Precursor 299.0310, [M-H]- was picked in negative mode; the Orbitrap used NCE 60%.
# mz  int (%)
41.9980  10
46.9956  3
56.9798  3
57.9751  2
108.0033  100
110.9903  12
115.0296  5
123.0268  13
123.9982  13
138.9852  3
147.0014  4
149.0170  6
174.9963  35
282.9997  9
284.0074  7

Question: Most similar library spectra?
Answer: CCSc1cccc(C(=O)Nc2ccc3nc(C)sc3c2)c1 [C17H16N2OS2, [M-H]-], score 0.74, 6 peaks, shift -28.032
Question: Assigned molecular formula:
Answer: C15H12N2OS2
Question: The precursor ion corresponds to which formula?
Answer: C15H11N2OS2-
Question: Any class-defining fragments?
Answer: 41.9980 = cyanate
Question: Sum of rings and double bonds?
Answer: 11
Question: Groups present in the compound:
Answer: amide, thioether, benzene ring, thiazole
Question: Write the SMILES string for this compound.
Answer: c1nc2cc(NC(=O)c3cccc(SC)c3)ccc2s1
